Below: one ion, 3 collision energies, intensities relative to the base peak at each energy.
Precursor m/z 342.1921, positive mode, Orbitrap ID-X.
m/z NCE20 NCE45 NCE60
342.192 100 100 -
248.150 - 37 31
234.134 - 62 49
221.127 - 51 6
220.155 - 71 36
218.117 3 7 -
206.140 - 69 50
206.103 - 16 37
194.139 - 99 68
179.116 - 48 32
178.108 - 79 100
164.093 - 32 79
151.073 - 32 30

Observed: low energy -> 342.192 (C18H24N5O2+) base peak; high energy -> 178.108 (C8H12N5+) base peak.
ADDUCT	[M+H]+
FRAGMENTS	248.150 C12H18N5O+, 234.134 C11H16N5O+, 221.127 C10H15N5O+, 220.155 C11H18N5+, 206.140 C10H16N5+, 206.103 C9H12N5O+, 194.139 C9H16N5+, 179.116 C8H13N5+
FORMULA	C18H23N5O2
SMILES	CN(C)c1nc(N2CCCC2)ncc1NC(=O)COc1ccccc1
